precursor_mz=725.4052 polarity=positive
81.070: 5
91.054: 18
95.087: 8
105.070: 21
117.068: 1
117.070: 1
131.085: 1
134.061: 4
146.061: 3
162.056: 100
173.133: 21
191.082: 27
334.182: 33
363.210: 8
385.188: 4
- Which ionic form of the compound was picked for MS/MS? [2M+H]+
- Which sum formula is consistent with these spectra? C23H26N2O2
- What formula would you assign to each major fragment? 334.182 C22H24NO2+; 191.082 C10H11N2O2+; 173.133 C13H17+; 162.056 C9H8NO2+; 105.070 C8H9+; 95.087 C7H11+; 91.054 C7H7+; 81.070 C6H9+
- Motif-indicating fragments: 91.054 = benzyl/tropylium
- Connectivity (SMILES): CC1(c2ccccc2)CCC(NC(=O)C2CNC(=O)c3ccccc32)CC1
- Instrument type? Bruker timsTOF Pro 2
- Energy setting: 60 eV
- CCS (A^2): 277.2
